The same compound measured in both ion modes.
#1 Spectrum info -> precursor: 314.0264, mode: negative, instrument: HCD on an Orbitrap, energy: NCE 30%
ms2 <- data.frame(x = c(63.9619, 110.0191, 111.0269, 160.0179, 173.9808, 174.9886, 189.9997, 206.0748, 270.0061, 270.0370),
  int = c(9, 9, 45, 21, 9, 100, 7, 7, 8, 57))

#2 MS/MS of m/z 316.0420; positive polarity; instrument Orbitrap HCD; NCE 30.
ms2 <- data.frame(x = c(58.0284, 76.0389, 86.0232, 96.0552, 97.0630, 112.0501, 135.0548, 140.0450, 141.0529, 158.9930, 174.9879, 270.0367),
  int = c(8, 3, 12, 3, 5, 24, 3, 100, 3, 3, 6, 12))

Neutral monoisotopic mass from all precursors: 315.0337 from 314.0264 as [M-H]-; 315.0347 from 316.0420 as [M+H]+.
formula: C11H13N3O4S2
fragments: from the [M+H]+ precursor, 270.0367 C10H12N3O2S2+, 174.9879 C6H7O2S2+, 140.0450 C5H6N3O2+, 112.0501 C4H6N3O+, 97.0630 C4H7N3+
smiles: Cc1cc(S(=O)(=O)Nc2cnn(CC(=O)O)c2)c(C)s1
